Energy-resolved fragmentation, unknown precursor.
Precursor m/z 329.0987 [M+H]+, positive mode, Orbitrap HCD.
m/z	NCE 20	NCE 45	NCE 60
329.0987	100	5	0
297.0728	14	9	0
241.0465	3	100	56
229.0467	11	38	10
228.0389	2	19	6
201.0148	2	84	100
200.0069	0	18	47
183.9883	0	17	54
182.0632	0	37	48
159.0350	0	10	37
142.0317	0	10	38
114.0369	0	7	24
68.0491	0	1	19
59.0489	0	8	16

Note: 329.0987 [C14H21N2O3S2+] is the top peak at low CE, replaced by 201.0148 [C7H9N2OS2+] once the energy is high.
Formula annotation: C14H20N2O3S2. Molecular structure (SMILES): CCC(Sc1nc2c(c(=O)n1CC)SC(C)C2)C(=O)OC.
